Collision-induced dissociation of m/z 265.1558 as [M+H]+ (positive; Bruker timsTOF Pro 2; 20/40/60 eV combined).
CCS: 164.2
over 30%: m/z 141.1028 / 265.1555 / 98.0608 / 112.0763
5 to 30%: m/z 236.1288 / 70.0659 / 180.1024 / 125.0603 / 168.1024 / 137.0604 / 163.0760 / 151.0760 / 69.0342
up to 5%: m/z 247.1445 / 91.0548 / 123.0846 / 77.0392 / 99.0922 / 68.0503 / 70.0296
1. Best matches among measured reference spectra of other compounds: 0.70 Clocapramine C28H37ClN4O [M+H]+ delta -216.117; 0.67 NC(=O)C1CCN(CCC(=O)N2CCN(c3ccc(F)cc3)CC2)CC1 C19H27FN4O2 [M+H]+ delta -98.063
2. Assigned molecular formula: C14H20N2O3
3. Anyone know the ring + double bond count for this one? 6
4. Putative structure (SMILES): COc1cccc(OCCNC(=O)C2CCNC2)c1
